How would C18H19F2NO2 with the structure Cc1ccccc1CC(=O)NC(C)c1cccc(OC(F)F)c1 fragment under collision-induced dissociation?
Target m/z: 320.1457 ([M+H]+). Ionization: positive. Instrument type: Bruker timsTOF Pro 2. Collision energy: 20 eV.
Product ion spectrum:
105.070 21
150.092 100
171.063 66
180.083 6
207.118 3
209.134 7
280.134 12
320.147 18
CCS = 171.4
